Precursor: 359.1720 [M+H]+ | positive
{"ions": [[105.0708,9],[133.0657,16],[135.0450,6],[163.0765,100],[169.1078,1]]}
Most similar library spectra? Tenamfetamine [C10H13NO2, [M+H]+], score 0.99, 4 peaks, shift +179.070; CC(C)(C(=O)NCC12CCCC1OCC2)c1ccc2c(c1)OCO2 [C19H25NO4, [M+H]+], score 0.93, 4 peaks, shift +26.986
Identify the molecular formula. C18H22N4O4
What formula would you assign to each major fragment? 163.0765 C10H11O2+, 133.0657 C9H9O+, 105.0708 C8H9+
SMILES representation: COC1CN(C(=O)C(C)(C)c2ccc3c(c2)OCO3)CC1c1c[nH]nn1
Instrument: Bruker timsTOF Pro 2
Which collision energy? 40 eV
CCS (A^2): 182.0
